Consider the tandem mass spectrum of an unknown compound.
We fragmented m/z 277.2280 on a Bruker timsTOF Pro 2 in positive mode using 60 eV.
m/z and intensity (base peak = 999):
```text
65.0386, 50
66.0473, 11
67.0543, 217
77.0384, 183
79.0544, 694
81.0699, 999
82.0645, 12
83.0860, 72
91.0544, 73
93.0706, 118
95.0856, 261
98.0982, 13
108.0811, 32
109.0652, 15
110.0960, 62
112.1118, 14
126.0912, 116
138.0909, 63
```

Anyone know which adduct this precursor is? [M+H]+
Theoretical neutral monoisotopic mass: 276.2202
The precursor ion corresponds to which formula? C17H29N2O+
What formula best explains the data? C17H28N2O
Double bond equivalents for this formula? 5
Which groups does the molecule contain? amide; secondary amine
State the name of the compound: 3-{[(cyclohex-3-en-1-yl)methyl]amino}-N-cyclopropylcyclohexane-1-carboxamide
2D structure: O=C(NC1CC1)C1CCCC(NCC2CC=CCC2)C1
